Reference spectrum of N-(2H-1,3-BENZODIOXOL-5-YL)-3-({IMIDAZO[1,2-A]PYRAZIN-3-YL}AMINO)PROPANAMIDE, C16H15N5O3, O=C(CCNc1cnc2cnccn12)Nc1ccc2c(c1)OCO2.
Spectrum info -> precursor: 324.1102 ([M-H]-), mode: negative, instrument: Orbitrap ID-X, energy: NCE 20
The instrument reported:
+++ [> 30 %] at m/z 41.0027 [C2HO-], 136.0395, 178.0499, 324.1090 [C16H14N5O3-].
+ [≤ 5 %] at m/z 161.0823.
